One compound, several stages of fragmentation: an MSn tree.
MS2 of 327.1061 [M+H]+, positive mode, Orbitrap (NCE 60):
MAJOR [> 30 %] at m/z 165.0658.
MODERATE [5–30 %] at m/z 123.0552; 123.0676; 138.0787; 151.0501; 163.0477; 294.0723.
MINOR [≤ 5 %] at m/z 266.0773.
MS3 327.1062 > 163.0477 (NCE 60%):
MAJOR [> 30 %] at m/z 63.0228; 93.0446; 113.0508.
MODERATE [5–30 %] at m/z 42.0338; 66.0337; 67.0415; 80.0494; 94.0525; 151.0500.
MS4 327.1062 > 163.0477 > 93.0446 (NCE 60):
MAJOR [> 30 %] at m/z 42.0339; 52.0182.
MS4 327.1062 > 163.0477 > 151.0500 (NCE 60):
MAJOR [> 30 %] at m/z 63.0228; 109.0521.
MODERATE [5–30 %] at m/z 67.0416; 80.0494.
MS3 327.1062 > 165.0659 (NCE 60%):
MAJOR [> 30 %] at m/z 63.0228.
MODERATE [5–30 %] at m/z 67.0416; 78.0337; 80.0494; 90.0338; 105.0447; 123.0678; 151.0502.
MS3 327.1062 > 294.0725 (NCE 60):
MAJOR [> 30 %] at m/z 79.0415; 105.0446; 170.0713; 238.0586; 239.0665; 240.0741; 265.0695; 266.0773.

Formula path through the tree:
C14H14F3N4O2+ -(C8H8N2O2)-> C6H6F3N2+ -(CHF3)-> C5H5N2+
C14H14F3N4O2+ -(C6H5F3N2)-> C8H9N2O2+
C14H14F3N4O2+ -(CH5O)-> C13H9F3N4O+
Question: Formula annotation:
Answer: C14H13F3N4O2
Question: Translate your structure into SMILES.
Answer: COc1cc(CNC(=O)c2cc(C(F)(F)F)nc(C)n2)ccn1
Question: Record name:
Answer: N-[(2-Methoxypyridin-4-yl)methyl]-2-methyl-6-(trifluoromethyl)pyrimidine-4-carboxamide
